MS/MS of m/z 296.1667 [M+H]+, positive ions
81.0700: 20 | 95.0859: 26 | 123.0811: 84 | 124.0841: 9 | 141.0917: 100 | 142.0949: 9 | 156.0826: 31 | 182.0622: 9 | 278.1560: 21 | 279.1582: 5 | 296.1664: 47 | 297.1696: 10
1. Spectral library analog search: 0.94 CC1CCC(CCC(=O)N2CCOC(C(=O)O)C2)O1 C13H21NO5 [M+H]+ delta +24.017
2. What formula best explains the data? C16H22FNO3
3. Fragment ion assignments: 156.0826 C8H11FNO+, 141.0917 C8H13O2+, 95.0859 C7H11+
4. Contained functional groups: amide, methoxy, benzene ring, aryl fluoride
5. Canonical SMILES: COc1cc(F)ccc1N(C)C(=O)CCC1CCC(C)O1
6. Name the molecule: N-(4-fluoro-2-methoxyphenyl)-N-methyl-3-(5-methyloxolan-2-yl)propanamide
7. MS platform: Bruker timsTOF Pro 2
8. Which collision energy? 20 eV
9. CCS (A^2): 167.0
